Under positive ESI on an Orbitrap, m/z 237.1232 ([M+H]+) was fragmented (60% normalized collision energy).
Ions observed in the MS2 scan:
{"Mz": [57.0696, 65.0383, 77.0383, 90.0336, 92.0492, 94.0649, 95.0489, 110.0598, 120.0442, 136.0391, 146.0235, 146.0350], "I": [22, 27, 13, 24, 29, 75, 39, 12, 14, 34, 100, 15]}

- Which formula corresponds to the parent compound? C12H16N2O3
- What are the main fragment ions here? 146.0235 C8H4NO2+, 136.0391 C7H6NO2+, 120.0442 C7H6NO+, 95.0489 C6H7O+, 94.0649 C6H8N+, 92.0492 C6H6N+, 90.0336 C6H4N+, 57.0696 C4H9+
- Substructure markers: 77.0383 = phenyl, 57.0696 = butyl cation
- Structure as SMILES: CC(C)(C)NC(=O)Nc1cccc(C(=O)O)c1
- Can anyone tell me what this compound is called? 3-[(tert-butylcarbamoyl)amino]benzoic acid
